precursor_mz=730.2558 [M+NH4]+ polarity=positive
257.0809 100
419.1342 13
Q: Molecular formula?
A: C32H40O18
Q: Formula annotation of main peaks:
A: 419.1342 C21H23O9+, 257.0809 C15H13O4+
Q: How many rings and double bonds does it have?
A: 13
Q: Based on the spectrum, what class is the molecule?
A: Phenylpropanoids and polyketides > Flavonoids > Flavonoid glycosides
Q: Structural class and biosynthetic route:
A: Shikimates and Phenylpropanoids > Flavonoids
Q: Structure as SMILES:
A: c1cc(OC2OC(CO)C(O)C(O)C2O)cc2c1C(=O)CC(c1ccc(OC3OC(CO)C(O)C(O)C3OC3OCC(O)(CO)C3O)cc1)O2
Q: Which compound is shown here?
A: Glucoquiritin apioside
Q: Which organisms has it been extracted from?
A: Glycyrrhiza uralensis, Glycyrrhiza inflata
Q: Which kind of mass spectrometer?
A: Orbitrap ID-X
Q: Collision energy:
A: NCE 20%
